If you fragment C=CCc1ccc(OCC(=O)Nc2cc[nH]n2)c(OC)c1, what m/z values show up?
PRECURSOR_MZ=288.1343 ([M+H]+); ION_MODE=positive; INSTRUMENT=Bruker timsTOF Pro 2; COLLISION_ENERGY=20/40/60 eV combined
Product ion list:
large, >30%	96.056 [C4H6N3+]; 162.068; 83.048; 177.092 [C11H13O2+]
medium, 5-30%	124.051 [C5H6N3O+]; 104.063 [C8H8+]; 91.054 [C7H7+]; 131.050 [C9H7O+]; 115.055 [C9H7+]; 103.055 [C8H7+]; 288.135 [C15H18N3O3+]; 84.055 [C3H6N3+]
CCS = 170.1
